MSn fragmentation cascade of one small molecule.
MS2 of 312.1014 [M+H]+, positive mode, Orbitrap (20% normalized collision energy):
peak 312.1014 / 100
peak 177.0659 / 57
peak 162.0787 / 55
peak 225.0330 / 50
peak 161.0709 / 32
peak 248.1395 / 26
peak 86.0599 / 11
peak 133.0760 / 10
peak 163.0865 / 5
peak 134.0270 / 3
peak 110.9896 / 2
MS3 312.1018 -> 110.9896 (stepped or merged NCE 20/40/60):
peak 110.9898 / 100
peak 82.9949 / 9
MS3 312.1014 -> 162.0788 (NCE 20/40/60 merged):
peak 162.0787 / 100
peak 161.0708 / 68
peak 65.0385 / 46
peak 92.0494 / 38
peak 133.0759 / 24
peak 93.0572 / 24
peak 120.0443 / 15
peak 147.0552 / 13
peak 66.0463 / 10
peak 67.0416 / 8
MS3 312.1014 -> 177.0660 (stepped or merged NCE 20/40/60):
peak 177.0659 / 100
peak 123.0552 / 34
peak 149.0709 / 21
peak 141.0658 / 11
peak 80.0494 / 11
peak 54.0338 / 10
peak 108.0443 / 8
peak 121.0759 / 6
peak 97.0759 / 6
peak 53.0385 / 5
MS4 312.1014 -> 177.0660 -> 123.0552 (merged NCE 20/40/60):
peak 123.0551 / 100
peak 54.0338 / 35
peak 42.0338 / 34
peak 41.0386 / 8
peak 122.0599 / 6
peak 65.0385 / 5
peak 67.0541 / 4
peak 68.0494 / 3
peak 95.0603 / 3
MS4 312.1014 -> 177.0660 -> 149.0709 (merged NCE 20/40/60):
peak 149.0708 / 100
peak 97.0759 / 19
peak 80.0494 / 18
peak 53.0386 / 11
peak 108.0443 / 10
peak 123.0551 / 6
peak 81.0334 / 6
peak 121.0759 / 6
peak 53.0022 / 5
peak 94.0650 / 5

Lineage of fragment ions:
C13H18N3O4S+ -(C4H8NO3S)-> C9H10N2O+
Which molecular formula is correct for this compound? C13H17N3O4S. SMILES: S(=O)(=O)(c1ccc(-c2n[nH]c(C)c2C)o1)N1CCOCC1. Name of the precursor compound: 4-{[5-(3,4-DIMETHYL-1H-PYRAZOL-5-YL)FURAN-2-YL]SULFONYL}MORPHOLINE.
